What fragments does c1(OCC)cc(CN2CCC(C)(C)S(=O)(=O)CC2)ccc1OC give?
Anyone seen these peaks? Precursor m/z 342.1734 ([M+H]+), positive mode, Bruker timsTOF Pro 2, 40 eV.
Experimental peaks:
intense, 30-100%: 165.092 137.060. moderate, 5-30%: 122.037. faint, 0-5%: 94.042.
Collision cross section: 181.8
